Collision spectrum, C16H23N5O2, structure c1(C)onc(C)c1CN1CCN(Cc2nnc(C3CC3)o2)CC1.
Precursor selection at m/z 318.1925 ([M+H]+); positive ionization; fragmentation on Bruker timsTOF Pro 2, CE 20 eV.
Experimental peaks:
97.0761   3
99.0918   74
110.0603   18
207.1250   3
208.1451   100
209.1434   26
220.1085   5
318.1926   31
